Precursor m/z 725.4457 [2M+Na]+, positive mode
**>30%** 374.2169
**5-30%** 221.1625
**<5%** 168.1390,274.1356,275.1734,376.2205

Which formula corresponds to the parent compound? C17H29N5O3. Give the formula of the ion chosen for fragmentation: C34H58N10NaO6+. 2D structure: COC1CCN(C2CCCC2N(C)C(=O)CCn2ncn(C)c2=O)C1. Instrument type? Bruker timsTOF Pro 2. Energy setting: 60 eV. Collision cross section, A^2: 248.5.
